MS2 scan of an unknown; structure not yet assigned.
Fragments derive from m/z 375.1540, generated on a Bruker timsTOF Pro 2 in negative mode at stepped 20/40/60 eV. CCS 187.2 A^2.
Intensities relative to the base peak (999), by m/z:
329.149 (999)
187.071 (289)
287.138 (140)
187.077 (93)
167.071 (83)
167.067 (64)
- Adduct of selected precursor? [M+HCOO]-
- Formula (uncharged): C16H21F3N2O2
- Best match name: N-{2-methyl-2-[3-(trifluoromethyl)phenyl]propyl}-2-(N-methylacetamido)acetamide
- Annotated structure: CC(=O)N(C)CC(=O)NCC(C)(C)c1cccc(C(F)(F)F)c1
